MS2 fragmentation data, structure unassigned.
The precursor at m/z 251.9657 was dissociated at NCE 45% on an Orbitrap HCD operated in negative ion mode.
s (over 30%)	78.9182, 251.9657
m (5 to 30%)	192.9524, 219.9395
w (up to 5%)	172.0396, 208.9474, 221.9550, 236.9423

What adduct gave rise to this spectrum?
[M-H]-
Determine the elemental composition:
C10H8BrNO2
Molecular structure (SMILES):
COC(=O)c1c[nH]c2ccc(Br)cc12
